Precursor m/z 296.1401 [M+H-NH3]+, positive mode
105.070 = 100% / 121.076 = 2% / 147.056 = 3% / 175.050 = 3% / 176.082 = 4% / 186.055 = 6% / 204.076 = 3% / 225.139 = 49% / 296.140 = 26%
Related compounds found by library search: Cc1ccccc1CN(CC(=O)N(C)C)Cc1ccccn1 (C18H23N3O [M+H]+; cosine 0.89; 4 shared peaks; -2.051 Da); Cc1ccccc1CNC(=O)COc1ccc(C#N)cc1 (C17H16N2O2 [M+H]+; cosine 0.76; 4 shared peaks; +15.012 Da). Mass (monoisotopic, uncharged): 312.1586. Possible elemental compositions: C12H23F3N4S (-0.6 ppm), C9H22ClFN8O (+1.5 ppm), C17H20N4O2 (+2.4 ppm), C13H26ClFN2O3 (-7.1 ppm); 32 CHNOPSFCl formulas within 10 ppm. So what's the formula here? C17H20N4O2. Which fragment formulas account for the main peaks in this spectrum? 225.139 C15H17N2+, 186.055 C11H8NO2+, 176.082 C9H10N3O+, 147.056 C8H7N2O+, 105.070 C8H9+. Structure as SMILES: c1c(C)cccc1CN(CC(=O)NC(N)=O)Cc1ccccn1. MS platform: Bruker timsTOF Pro 2. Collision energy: 20 eV. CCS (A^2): 163.9.
